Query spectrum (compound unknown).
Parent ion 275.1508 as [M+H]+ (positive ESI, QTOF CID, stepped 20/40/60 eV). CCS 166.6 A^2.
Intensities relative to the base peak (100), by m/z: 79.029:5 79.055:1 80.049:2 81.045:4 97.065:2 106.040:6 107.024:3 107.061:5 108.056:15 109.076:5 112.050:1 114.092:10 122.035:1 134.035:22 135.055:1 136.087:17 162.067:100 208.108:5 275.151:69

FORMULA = C14H18N4O2
GROUPS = urea; pyrimidine
SMILES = O=C(Nc1cnc(C2CC2)nc1)NC1CC2CCC1O2
